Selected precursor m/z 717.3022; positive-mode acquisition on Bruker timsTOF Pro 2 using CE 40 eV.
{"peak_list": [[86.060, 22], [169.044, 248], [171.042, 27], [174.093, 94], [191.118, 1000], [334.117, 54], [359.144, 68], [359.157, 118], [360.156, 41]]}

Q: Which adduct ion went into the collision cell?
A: [2M+H]+
Q: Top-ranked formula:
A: C18H22N4O2S
Q: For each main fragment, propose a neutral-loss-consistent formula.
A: 191.118 C11H15N2O+; 174.093 C11H12NO+; 169.044 C7H9N2OS+
Q: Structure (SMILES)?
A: CCCc1cnc(NC(=O)N2CCNC(=O)CC2c2ccccc2)s1
